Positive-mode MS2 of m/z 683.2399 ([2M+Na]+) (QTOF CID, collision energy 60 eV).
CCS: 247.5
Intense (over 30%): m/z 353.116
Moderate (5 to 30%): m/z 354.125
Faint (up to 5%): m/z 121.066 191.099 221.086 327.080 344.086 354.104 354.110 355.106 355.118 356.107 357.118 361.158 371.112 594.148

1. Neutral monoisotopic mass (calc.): 330.1249
2. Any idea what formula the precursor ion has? C28H44N4NaO10S2+
3. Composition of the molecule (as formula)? C14H22N2O5S
4. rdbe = 5
5. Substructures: amide, alcohol, sulfonamide, benzene ring
6. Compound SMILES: CC(C)NS(=O)(=O)c1ccc(OCC(=O)NCCCO)cc1
